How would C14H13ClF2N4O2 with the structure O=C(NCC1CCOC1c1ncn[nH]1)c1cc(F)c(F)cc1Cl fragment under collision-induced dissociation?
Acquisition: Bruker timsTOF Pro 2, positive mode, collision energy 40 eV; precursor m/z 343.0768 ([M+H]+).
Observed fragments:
78.034 3
82.040 3
83.049 4
95.060 5
96.020 4
110.071 3
121.065 2
122.072 50
124.087 11
134.072 11
140.082 7
146.980 2
152.082 18
174.976 100
